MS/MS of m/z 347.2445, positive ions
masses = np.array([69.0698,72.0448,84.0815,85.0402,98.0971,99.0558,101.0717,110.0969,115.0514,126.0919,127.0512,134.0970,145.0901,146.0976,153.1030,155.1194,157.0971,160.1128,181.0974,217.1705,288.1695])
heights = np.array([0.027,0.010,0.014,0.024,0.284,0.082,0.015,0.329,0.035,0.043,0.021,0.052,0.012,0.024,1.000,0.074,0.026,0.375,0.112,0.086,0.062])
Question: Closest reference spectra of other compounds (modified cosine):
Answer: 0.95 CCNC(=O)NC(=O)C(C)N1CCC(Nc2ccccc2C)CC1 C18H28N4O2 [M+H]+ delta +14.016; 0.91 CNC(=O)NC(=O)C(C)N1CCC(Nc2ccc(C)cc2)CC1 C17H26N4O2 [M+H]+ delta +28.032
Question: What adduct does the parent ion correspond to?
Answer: [M+H]+
Question: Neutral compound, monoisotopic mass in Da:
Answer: 346.2369
Question: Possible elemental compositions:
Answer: C12H30N10S (-1.0 ppm), C19H30N4O2 (+1.0 ppm), C19H38OS2 (+2.4 ppm), C17H35N2O3P (-3.8 ppm); 16 CHNOPSFCl formulas within 10 ppm
Question: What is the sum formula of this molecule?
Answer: C19H30N4O2
Question: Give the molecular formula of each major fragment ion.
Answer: 160.1128 C11H14N+, 153.1030 C8H13N2O+, 110.0969 C7H12N+
Question: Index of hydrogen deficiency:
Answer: 7
Question: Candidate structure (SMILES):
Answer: Cc1ccccc1NC1CCN(C(C)C(=O)NC(=O)NC(C)C)CC1
Question: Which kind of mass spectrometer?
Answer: Bruker timsTOF Pro 2
Question: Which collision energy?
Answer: 40 eV
Question: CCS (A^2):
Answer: 193.6
